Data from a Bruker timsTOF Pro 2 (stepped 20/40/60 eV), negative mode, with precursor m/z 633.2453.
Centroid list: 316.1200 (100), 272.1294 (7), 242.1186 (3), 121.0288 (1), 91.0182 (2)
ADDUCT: [2M-H]-
FORMULA: C17H19NO5
PRECURSOR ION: C34H37N2O10-
FRAGMENTS: 316.1200 C17H18NO5-, 272.1294 C16H18NO3-
SMILES: c12c(cccc1C(=O)N1CCC(C(=O)O)C3CCCC31)OCO2
